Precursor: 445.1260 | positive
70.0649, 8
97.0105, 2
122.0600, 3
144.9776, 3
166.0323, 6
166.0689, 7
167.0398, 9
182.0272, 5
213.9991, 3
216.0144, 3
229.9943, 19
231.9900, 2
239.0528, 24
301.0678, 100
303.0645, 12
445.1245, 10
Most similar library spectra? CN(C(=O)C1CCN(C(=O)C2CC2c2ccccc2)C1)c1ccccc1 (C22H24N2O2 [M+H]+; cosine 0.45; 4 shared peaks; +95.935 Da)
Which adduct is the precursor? [M+H]+
Calculate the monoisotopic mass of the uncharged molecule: 444.1177
Which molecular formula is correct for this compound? C22H24N2O4S2
Assign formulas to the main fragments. 301.0678 C12H17N2O3S2+; 229.9943 C8H8NO3S2+; 182.0272 C8H8NO2S+; 167.0398 C8H9NOS+; 166.0323 C8H8NOS+; 70.0649 C4H8N+
Any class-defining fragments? 70.0649 = pyrrolinium (proline/pyrrolidine immonium)
Degree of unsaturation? 12
Does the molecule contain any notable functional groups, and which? amide; sulfonamide; benzene ring; pyrrolidine; thiophene
Any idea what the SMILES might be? N(CCOc1ccc2ccccc2c1)C(=O)Cc1ccc(S(=O)(=O)N2CCCC2)s1
MS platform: Bruker timsTOF Pro 2
Which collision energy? stepped 20/40/60 eV
Collision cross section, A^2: 187.4
